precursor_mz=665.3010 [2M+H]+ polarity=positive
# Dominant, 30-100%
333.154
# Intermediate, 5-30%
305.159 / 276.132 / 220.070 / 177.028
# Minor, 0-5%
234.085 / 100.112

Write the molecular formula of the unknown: C14H19F3N4O2. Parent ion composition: C28H39F6N8O4+. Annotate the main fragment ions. 333.154 C14H20F3N4O2+, 100.112 C6H14N+. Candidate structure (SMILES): CC(C)CN1CCN(C(=O)c2cc(C(F)(F)F)n(C)n2)CC1=O. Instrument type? Bruker timsTOF Pro 2. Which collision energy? stepped 20/40/60 eV. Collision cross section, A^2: 244.5.
